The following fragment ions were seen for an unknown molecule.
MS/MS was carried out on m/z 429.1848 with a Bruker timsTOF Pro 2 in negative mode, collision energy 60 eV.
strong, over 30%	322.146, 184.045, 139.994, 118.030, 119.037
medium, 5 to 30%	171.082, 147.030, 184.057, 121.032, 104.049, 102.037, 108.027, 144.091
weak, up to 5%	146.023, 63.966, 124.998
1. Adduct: [M-H]-
2. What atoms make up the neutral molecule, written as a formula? C23H30N2O4S
3. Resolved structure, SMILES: Cc1ccc(C2(C(=O)NC(C)c3ccc(S(=O)(=O)N(C)C)cc3)CCOCC2)cc1
